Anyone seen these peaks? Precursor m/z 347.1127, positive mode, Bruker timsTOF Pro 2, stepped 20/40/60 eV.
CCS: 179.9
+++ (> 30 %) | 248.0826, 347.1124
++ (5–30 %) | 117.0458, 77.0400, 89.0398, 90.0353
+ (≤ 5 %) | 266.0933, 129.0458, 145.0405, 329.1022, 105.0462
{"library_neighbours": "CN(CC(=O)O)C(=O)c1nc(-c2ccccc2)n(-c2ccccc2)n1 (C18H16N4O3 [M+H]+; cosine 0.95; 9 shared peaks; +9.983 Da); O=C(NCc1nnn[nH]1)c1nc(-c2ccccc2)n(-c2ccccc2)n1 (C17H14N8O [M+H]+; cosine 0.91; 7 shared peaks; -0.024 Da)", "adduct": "[M+H]+", "formula": "C17H13F3N4O", "fragments": "248.0826 C15H10N3O+, 90.0353 C3H5FNO+", "rdbe": "12", "groups": "amide, benzene ring, trifluoromethyl", "smiles": "O=C(NCC(F)(F)F)c1nc(-c2ccccc2)n(-c2ccccc2)n1"}
